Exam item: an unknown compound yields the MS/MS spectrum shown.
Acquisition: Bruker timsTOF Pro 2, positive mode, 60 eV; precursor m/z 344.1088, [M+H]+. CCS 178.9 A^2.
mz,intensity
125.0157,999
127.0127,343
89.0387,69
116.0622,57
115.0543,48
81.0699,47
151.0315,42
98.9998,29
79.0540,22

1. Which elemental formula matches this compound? C16H22ClNO3S
2. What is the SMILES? C1CCCC(C(=O)NCCS(C)(=O)=O)(c2cccc(Cl)c2)C1
